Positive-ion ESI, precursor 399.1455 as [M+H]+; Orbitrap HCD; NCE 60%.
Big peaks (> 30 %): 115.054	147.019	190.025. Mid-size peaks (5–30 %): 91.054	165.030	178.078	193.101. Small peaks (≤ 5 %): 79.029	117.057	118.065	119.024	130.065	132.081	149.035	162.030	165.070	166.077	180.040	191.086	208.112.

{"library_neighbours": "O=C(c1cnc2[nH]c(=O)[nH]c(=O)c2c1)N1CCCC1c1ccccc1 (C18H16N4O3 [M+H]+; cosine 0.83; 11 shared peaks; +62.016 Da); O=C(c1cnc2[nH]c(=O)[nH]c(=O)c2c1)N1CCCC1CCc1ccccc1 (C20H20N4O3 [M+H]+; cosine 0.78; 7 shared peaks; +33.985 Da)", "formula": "C23H18N4O3", "groups": "amide, benzene ring, pyridine, pyrimidine", "smiles": "O=C(c1cnc2[nH]c(=O)[nH]c(=O)c2c1)N1Cc2ccccc2C(c2ccccc2)C1"}
